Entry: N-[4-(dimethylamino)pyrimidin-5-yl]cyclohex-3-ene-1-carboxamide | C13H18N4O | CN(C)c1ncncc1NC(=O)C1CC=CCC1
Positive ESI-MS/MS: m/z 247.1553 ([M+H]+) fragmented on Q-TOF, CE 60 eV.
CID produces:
96.0561;100 C4H6N3+, 123.0670;97 C5H7N4+, 109.0641;53 C7H9O+, 139.0983;51 C6H11N4+,
95.0484;42 C6H7O+, 79.0552;29 C6H7+, 94.0406;28 C4H4N3+, 81.0708;22 C6H9+,
148.0503;14 C7H6N3O+, 80.0378;13 C4H4N2+, 77.0392;13 C6H5+, 82.0530;12
Ion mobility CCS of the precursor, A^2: 158.2
